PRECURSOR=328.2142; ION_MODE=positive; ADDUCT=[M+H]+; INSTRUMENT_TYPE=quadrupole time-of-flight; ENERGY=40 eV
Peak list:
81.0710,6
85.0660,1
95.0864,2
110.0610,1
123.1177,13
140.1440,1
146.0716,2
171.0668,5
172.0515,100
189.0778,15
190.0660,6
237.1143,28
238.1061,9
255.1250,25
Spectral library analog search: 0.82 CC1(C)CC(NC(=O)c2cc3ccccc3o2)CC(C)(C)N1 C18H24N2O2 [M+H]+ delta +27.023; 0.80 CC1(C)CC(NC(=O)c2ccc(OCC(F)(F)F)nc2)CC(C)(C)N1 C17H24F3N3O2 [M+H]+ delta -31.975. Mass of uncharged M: 327.2059. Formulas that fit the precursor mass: C18H25N5O (+3.1 ppm), C10H29N7O3S (+5.1 ppm), C13H31FN3O3P (-5.4 ppm), C14H31ClFN3O2 (-6.0 ppm), C15H31F2NO2S (+7.8 ppm); 16 CHNOPSFCl formulas within 10 ppm. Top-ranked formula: C18H25N5O. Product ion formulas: 255.1250 C14H15N4O+; 237.1143 C14H13N4+; 189.0778 C9H9N4O+; 172.0515 C9H6N3O+; 171.0668 C9H7N4+; 123.1177 C9H15+; 81.0710 C6H9+. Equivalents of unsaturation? 9. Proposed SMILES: c1cccc(-n2cnc(C(=O)NC3CC(C)(C)NC(C)(C)C3)n2)c1.
